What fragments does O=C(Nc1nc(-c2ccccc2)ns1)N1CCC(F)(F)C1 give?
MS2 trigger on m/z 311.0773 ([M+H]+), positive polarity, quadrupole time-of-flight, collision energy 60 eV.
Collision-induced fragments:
[
66.034  0.08
69.009  0.12
71.029  0.04
77.039  0.14
86.040  0.28
91.036  0.04
94.029  0.17
101.039  0.04
103.043  0.17
104.050  1.00
114.036  0.18
128.051  0.07
134.042  0.22
136.023  0.71
138.020  0.06
204.024  0.06
]
Ion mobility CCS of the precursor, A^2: 169.6
